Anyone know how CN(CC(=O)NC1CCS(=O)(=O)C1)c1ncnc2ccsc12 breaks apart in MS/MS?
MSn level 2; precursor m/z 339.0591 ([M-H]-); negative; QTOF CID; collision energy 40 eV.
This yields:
63.963 = 68 | 78.986 = 262 | 107.992 = 39 | 135.002 = 1000 | 163.021 = 32 | 164.028 = 96 | 178.044 = 169 | 247.067 = 82
Ion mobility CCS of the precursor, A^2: 175.2
